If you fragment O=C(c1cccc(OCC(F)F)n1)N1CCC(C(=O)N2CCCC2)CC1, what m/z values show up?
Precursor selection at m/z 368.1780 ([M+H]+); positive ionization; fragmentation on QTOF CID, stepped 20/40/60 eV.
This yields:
368.179 100 C18H24F2N3O3+
158.042 60 C7H6F2NO+
269.111 24 C13H15F2N2O2+
186.037 19 C8H6F2NO2+
297.105 14 C14H15F2N2O3+
94.029 8 C5H4NO+
215.063 7 C9H9F2N2O2+
93.021 6 C5H3NO+
176.053 4
72.081 3 C4H10N+
165.139 3
Ion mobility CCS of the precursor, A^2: 181.5
